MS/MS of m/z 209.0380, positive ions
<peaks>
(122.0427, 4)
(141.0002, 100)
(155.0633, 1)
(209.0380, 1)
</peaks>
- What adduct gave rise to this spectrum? [M+H]+
- Which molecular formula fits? C9H8N2O2S
- Can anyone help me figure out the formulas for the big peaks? 141.0002 C6H5O2S+
- Chemotaxonomic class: Thiophene carboxylic acids and derivatives
- Elucidated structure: O=C(O)c1cc(Cn2cccn2)cs1
- Instrument: Orbitrap ID-X
- Energy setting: 20% (normalized)
